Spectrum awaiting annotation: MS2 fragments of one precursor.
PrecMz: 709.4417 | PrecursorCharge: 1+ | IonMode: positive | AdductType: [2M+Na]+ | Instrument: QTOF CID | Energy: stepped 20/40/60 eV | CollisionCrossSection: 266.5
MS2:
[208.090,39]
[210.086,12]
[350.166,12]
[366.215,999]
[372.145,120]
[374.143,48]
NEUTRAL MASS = 343.2260
FRAGMENTS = 366.215 C20H29N3NaO2+
FORMULA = C20H29N3O2
RDBE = 8
GROUPS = amide, pyrimidine
SMILES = CCOC1CC(N(C)C(=O)c2cnc(C3CC3)nc2)C12CCCCC2
NAME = 2-cyclopropyl-N-{3-ethoxyspiro[3.5]nonan-1-yl}-N-methylpyrimidine-5-carboxamide
